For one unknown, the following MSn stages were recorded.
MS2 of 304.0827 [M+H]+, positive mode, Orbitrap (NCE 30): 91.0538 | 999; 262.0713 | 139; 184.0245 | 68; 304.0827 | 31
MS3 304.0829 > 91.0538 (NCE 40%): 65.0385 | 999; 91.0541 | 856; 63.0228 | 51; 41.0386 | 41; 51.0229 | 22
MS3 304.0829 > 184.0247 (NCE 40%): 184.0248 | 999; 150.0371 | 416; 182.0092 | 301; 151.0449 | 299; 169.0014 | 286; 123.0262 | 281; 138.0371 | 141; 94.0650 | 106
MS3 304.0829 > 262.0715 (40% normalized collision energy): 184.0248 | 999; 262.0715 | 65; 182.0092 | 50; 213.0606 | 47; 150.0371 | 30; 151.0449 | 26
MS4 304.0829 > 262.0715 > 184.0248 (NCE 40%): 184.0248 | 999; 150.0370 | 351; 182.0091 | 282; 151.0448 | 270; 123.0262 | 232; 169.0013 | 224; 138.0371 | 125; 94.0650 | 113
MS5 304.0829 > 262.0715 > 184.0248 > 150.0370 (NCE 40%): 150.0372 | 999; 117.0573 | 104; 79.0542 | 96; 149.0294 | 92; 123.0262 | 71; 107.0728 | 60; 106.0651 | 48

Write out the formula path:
C16H18NOS2+ -(C9H11NOS2)-> C7H7+
C16H18NOS2+ -(C8H8O)-> C8H10NS2+
C16H18NOS2+ -(C2H2O)-> C14H16NS2+ -(C6H6)-> C8H10NS2+ -(H2S)-> C8H8NS+
Candidate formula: C16H17NOS2
Structure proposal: S=c1c(C(C)=O)c(SC)cc(C)n1Cc1ccccc1
